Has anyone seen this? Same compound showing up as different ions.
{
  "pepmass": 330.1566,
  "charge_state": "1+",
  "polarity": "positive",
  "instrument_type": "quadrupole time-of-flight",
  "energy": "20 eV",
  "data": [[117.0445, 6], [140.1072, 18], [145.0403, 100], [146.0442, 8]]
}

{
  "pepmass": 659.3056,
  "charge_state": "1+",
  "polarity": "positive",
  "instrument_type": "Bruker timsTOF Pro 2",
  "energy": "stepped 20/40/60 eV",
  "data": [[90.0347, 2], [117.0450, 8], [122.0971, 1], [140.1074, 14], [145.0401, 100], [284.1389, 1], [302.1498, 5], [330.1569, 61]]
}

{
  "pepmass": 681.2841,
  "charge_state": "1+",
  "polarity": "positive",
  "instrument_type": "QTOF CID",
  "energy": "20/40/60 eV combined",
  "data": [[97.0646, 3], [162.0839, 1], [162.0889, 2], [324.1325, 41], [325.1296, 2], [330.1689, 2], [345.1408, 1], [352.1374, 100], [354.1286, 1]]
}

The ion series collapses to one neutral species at 329.1493 from 330.1566 as [M+H]+; 329.1492 from 659.3056 as [2M+H]+; 329.1474 from 681.2841 as [2M+Na]+.
Q: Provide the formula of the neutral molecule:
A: C16H19N5O3
Q: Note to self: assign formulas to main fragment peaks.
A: from the [M+H]+ precursor, 140.1072 C8H14NO+
Q: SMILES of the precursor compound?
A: O=C(O)CCC1CCCCN1C(=O)c1cccc(-n2cnnn2)c1
